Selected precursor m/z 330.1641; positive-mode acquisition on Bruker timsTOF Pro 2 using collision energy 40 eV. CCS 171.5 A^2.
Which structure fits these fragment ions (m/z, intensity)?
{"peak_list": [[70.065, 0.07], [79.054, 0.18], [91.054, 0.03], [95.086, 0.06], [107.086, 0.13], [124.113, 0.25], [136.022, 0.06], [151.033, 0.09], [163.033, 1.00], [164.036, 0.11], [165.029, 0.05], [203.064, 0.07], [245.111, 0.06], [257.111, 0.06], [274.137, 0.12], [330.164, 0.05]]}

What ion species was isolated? [M+H]+
Which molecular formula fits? C18H23N3OS
Resolved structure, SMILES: CCC(=O)N1CCCC1C1CCCN1c1nc2ccccc2s1
